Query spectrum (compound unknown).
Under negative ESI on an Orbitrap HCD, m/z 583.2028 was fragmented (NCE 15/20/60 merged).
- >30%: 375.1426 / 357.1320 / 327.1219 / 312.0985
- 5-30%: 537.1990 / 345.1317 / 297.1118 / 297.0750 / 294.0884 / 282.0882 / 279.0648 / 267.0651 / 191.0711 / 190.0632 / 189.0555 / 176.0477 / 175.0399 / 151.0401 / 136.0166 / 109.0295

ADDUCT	[M+HCOO]-
FORMULA	C26H34O12
SMILES	COc1cc(C(O)C2COC(c3ccc(OC4OC(CO)C(O)C(O)C4O)c(OC)c3)C2CO)ccc1O
REPORTED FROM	Saussurea laniceps
